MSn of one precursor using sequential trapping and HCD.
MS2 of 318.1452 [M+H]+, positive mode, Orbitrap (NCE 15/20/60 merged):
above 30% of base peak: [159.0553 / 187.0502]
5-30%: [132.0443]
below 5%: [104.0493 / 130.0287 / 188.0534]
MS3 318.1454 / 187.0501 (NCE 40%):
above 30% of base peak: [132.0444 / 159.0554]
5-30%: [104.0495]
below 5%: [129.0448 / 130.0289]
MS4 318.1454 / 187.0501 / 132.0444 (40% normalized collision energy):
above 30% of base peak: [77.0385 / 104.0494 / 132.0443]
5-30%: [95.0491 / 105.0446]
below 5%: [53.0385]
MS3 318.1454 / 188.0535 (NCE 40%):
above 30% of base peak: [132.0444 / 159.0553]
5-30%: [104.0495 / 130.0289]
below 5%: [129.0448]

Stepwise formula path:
C16H20N3O4+, minus C6H13NO2 gives C10H7N2O2+, minus C2HNO gives C8H6NO+
Formula: C16H19N3O4
Smiles: CC(C)CC(NC(=O)Cn1ncc2ccccc2c1=O)C(=O)O
